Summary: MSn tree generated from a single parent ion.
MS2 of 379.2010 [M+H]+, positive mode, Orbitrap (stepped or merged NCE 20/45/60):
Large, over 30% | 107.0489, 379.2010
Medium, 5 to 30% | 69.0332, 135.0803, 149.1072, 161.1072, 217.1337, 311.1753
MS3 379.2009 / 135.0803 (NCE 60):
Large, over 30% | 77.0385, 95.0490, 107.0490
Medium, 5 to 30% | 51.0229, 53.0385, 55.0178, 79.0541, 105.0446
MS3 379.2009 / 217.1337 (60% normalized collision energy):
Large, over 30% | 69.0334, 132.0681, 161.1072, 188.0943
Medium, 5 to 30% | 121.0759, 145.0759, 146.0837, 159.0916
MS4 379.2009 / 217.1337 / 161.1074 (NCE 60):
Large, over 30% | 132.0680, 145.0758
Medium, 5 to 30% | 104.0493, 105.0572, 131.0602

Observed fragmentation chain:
C23H27N2O3+, minus C14H16N2O2 gives C9H11O+
C23H27N2O3+, minus C10H10O2 gives C13H17N2O+, minus C3H4O gives C10H13N2+
Formula: C23H26N2O3
Smiles: CCOc1ccc(CC(=O)Nc2ccc3c(c2)CCCN3C(=O)C2CC2)cc1
